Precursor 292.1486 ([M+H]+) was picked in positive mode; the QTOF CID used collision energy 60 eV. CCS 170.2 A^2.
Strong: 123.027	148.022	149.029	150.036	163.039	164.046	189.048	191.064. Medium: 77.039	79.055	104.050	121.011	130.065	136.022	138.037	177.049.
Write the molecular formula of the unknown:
C15H21N3OS
Inferred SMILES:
c12nc(N3CCN(CCO)C(C)C3)sc1cccc2C
